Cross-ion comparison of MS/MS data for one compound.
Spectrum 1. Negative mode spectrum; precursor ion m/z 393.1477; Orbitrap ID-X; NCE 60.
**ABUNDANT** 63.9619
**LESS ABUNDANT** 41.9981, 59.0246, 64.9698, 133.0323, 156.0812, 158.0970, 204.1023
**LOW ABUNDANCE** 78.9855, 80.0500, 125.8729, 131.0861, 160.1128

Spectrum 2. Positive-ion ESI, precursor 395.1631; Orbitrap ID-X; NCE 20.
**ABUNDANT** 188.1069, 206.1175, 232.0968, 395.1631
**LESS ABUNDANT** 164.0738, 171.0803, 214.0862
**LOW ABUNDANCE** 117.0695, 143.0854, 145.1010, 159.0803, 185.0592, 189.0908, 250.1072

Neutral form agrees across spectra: 394.1550 from 393.1477 as [M-H]-, 394.1558 from 395.1631 as [M+H]+.
Identify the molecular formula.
C19H26N2O5S
Identify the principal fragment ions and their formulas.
from the [M+H]+ precursor, 232.0968 C13H14NO3+, 206.1175 C12H16NO2+, 188.1069 C12H14NO+, 171.0803 C12H11O+, 164.0738 C6H14NO2S+
Structure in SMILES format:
O=C(O)c1ccccc1C1CCN(C(=O)NCC2CCCCS2(=O)=O)CC1
